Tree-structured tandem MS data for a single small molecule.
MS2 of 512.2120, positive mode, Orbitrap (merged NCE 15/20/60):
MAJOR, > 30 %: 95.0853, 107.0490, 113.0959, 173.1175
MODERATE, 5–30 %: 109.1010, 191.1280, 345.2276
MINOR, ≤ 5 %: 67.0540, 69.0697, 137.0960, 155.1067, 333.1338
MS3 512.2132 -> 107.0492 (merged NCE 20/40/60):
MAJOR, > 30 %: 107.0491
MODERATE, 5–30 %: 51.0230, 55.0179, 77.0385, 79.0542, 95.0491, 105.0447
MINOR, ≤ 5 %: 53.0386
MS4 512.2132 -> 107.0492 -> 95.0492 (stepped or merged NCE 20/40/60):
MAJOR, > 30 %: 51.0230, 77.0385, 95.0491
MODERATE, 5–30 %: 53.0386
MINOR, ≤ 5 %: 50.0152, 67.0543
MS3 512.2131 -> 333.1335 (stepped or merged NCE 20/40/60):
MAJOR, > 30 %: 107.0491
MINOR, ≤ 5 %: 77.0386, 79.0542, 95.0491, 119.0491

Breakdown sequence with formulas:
C24H34NO11+ -(C17H27NO10)-> C7H7O+ -(C)-> C6H7O+
C24H34NO11+ -(C6H13NO5)-> C18H21O6+
Ion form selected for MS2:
[M+NH4]+
State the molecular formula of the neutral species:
C24H30O11
Please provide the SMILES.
CC(O)C(O)(Cc1ccc(O)cc1)C(=O)OCc1ccc(OC2OC(CO)C(O)C(O)C2O)cc1
Known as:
challenge-204
